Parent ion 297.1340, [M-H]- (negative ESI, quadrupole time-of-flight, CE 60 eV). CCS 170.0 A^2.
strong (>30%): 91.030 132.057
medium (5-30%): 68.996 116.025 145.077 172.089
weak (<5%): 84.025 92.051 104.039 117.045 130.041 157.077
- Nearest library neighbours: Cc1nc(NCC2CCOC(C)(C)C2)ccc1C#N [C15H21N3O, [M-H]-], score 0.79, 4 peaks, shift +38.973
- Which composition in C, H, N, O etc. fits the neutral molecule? C14H17F3N4
- What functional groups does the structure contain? tertiary amine; nitrile; pyridine; pyrrolidine; trifluoromethyl
- Substance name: 2-methyl-6-({[1-(2,2,2-trifluoroethyl)pyrrolidin-3-yl]methyl}amino)pyridine-3-carbonitrile
- SMILES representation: Cc1nc(NCC2CCN(CC(F)(F)F)C2)ccc1C#N
